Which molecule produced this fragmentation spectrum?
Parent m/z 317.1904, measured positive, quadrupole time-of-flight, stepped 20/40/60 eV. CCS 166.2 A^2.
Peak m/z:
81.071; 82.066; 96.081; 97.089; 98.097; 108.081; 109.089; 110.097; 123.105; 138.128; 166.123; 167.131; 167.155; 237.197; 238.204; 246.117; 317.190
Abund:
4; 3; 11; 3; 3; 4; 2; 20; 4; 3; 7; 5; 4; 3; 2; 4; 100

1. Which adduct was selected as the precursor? [M+H]+
2. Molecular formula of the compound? C15H28N2O3S
3. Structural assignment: CC(C)(C(=O)N1CCCC(N2CCCC2)CC1)S(C)(=O)=O
